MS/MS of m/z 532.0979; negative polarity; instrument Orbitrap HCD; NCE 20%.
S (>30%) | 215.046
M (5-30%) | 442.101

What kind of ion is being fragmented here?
[M+HCOO]-
MolecularFormula:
C23H16F3N3O6
Peak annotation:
442.101 C22H15F3N3O4-
Neutral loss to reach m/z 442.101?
C2H2O4
Structure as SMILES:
C(=O)(O)c1cn(-c2ccc3c(c2)oc(=O)n3C)c(=O)n(C2CCc3c2cccc3C(F)(F)F)c1=O
State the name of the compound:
Fulacimstat
